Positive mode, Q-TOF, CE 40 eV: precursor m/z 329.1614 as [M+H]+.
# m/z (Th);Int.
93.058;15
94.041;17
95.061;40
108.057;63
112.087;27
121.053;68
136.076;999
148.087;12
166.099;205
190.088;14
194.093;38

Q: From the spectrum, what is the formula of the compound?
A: C17H20N4O3
Q: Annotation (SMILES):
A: COc1ccc(N2CC(C(=O)Nc3c(C)n[nH]c3C)CC2=O)cc1
